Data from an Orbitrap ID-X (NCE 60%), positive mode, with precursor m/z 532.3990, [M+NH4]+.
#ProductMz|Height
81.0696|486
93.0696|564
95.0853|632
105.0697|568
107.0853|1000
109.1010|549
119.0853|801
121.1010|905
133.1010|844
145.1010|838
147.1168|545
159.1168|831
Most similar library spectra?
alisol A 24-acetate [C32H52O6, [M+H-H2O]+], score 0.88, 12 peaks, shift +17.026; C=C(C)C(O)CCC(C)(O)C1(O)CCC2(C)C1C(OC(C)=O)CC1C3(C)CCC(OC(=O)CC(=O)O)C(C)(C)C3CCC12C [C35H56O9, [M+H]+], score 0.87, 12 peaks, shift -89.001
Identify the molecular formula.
C32H50O5
Determine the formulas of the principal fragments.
159.1168 C12H15+, 145.1010 C11H13+, 133.1010 C10H13+, 121.1010 C9H13+, 107.0853 C8H11+
Class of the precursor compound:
Lipids and lipid-like molecules > Prenol lipids > Triterpenoids
Library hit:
Alisol B 23-acetate
Please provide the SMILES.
CC(=O)OC(CC(C)C1=C2CC(O)C3C4(C)CCC(=O)C(C)(C)C4CCC3(C)C2(C)CC1)C1OC1(C)C
